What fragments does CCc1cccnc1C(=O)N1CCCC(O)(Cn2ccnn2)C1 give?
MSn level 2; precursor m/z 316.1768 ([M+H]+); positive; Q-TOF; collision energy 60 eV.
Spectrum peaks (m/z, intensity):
strong (>30%): 78.035 106.066
medium (5-30%): 77.040 79.055
weak (<5%): 80.050 96.081
